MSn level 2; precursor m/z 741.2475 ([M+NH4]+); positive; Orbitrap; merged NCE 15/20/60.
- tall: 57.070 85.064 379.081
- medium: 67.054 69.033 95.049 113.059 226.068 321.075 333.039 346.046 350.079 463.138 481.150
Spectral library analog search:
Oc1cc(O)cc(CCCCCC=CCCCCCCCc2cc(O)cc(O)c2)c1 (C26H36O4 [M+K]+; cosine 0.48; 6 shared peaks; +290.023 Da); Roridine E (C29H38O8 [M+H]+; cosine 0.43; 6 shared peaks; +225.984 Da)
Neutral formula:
C34H36F3NO13
What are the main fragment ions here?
379.081 C21H15O7+; 85.064 C5H9O+; 57.070 C4H9+
Compound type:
Phenylpropanoids and polyketides > Anthracyclines
Structural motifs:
ester; amide; ketone; phenol; alcohol; methoxy; benzene ring
Propose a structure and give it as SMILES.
CCCCC(=O)OCC(=O)C1(O)Cc2c(O)c3c(c(O)c2C(OC2CC(NC(=O)C(F)(F)F)C(O)C(C)O2)C1)C(=O)c1c(OC)cccc1C3=O
Common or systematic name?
Valrubicin
